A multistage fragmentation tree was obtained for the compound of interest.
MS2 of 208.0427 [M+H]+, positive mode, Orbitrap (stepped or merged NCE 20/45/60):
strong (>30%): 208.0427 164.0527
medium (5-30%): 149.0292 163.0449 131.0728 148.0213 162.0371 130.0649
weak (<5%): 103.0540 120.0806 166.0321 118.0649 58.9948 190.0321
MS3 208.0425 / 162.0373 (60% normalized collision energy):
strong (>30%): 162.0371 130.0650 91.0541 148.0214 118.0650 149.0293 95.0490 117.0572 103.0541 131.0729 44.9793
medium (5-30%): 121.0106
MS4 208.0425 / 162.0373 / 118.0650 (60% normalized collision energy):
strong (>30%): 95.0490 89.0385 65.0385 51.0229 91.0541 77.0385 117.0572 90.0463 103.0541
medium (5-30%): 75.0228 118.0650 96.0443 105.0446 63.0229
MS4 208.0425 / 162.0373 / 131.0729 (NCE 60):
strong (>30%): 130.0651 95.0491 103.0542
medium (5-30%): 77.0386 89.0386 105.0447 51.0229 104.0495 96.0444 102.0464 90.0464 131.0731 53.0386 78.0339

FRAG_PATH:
C10H10NO2S+, minus CH2O2 gives C9H8NS+, minus CS gives C8H8N+
{"formula": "C10H9NO2S", "smiles": "Cc1ccc2c(C)c(C(=O)O)sc2n1"}
